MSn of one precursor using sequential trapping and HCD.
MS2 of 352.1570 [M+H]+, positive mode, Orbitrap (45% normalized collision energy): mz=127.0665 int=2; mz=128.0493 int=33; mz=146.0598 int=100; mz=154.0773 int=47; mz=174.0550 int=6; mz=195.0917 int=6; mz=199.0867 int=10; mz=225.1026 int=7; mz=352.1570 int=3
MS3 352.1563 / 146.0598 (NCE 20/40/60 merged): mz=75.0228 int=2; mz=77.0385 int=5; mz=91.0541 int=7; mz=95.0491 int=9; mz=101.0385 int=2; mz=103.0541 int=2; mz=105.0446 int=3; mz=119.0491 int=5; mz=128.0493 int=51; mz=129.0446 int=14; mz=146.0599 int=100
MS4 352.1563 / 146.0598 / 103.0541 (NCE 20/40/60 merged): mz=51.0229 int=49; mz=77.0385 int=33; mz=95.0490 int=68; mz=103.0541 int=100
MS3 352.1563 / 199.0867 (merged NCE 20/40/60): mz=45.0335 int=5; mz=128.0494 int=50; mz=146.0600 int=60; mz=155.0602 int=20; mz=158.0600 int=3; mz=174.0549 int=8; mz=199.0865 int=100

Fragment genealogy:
C19H19FN5O+, minus C7H8FN3 gives C12H11N2O+
Q: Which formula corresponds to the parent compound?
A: C19H18FN5O
Q: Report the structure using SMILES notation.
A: n1ccc2ccccc2c1C(=O)N1CCN(c2ncnc(C)c2F)CC1
